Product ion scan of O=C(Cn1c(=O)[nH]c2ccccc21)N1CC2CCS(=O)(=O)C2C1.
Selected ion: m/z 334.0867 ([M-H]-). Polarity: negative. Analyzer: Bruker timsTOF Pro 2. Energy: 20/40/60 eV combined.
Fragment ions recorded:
145.0412 / 1000
334.0871 / 749
173.0358 / 361
117.0462 / 187
Ion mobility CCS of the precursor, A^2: 168.7
